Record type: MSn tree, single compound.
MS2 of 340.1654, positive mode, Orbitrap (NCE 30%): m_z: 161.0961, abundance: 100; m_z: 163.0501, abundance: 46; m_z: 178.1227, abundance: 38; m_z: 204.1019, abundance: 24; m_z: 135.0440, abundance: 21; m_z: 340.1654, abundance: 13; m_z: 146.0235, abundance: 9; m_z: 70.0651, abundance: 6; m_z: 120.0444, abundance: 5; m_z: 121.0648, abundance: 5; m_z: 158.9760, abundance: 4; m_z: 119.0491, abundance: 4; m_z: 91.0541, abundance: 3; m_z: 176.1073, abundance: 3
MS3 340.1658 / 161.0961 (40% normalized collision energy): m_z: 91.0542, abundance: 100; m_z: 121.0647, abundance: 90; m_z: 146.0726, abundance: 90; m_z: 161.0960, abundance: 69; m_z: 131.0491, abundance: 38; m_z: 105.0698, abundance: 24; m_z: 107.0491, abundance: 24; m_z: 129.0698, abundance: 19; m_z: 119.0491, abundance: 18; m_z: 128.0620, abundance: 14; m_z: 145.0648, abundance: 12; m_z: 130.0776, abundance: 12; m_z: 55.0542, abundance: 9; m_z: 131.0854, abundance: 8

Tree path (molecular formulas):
C19H22N3O3+, minus C8H9N3O2 gives C11H13O+
ADDUCT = [M+H]+
FORMULA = C19H21N3O3
SMILES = c1(C2CCN(C(=O)Nc3ccc(C(N)=O)cc3)C2)ccc(OC)cc1
